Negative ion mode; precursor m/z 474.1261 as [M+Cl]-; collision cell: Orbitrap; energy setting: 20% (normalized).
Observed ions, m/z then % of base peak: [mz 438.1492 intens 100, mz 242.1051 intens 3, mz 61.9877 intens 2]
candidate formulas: C23H25N3O4S (+0.3 ppm), C14H29Cl2F2N5O4 (+0.5 ppm), C23H31ClFNS2 (-0.8 ppm); 98 CHNOPSFCl formulas within 5 ppm
formula: C23H25N3O4S
name: N-{3-ETHYL-4-[4-METHYL-3-(1,2,3,4-TETRAHYDROQUINOLINE-1-SULFONYL)PHENYL]-1,2-OXAZOL-5-YL}ACETAMIDE
smiles: S(=O)(=O)(c1cc(-c2c(CC)noc2NC(C)=O)ccc1C)N1CCCc2ccccc21
